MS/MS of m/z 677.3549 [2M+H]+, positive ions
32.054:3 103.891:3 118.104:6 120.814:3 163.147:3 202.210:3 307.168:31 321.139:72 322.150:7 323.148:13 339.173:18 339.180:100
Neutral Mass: 338.1743
Formula: C19H22N4O2
Precursor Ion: C38H45N8O4+
Fragments: 339.180 C19H23N4O2+
Groups: amide, lactam, benzene ring
Smiles: Cc1nc(C)c(C(=O)NC2CCN(Cc3ccccc3)C2=O)nc1C
Instrument: Bruker timsTOF Pro 2
Collision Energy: 20 eV
Ccs: 244.8
